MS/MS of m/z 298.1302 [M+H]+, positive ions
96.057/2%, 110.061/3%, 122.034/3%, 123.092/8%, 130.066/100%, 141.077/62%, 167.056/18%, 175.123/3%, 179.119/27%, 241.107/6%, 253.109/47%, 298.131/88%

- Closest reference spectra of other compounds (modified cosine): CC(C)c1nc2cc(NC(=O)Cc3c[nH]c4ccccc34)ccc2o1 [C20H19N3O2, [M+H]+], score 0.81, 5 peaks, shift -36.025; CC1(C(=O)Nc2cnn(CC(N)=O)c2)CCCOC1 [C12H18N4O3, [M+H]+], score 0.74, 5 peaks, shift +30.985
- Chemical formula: C15H15N5O2
- Do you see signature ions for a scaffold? 130.066 = indolylmethyl (quinolinium)
- Structure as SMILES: c1(CC(=O)Nc2cnn(CC(N)=O)c2)c[nH]c2ccccc12
- Instrument: Bruker timsTOF Pro 2
- Collision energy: 20 eV
- CCS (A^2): 176.2
